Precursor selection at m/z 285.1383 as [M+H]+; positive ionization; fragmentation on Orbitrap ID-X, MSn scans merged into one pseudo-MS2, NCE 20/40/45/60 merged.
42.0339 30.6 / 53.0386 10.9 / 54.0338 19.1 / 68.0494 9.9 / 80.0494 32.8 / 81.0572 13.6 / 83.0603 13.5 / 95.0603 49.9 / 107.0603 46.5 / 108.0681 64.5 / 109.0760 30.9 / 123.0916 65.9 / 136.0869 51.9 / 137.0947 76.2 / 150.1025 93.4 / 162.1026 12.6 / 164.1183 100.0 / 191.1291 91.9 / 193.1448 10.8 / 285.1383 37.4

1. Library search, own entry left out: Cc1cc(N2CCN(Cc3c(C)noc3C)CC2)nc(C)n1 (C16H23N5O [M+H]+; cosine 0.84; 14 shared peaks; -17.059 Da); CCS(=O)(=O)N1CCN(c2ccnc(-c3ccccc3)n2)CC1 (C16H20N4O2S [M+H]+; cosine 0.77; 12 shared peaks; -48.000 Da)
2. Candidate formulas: C10H14F2N8 (+0.3 ppm), C12H20N4O2S (+1.1 ppm), C9H21FN4O3S (-2.9 ppm), C10H25N2O3PS (-4.7 ppm); 13 CHNOPSFCl formulas within 5 ppm
3. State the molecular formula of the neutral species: C12H20N4O2S
4. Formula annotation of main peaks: 191.1291 C10H15N4+, 164.1183 C9H14N3+, 150.1025 C8H12N3+
5. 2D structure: CCS(=O)(=O)N1CCN(c2cc(C)nc(C)n2)CC1
